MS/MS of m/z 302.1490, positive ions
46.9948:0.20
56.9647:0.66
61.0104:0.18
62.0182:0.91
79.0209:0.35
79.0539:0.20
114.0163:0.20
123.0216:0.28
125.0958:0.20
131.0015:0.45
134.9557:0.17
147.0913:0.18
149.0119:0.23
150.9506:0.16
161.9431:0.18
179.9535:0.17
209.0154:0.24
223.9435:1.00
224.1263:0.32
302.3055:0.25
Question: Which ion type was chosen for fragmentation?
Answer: [M+H-H2O]+
Question: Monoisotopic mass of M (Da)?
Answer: 319.1532
Question: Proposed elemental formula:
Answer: C16H21N3O4
Question: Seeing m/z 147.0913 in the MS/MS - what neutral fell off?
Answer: C7H9NO3
Question: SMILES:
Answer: c1(COC)ccoc1C(=O)NC1CC(Cn2cccn2)CC1O
Question: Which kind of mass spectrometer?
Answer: Orbitrap ID-X, MSn scans merged into one pseudo-MS2
Question: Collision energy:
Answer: NCE 20/30/40/60 merged
